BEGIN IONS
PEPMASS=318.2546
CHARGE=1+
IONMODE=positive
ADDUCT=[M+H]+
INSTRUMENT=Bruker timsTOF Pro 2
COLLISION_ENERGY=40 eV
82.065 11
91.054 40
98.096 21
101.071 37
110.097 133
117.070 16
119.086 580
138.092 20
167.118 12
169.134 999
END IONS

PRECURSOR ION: C19H32N3O+
FORMULA: C19H31N3O
RDBE: 6
SMILES: CNC(=O)CN1CCC(CN(C)Cc2ccc(C)cc2C)CC1
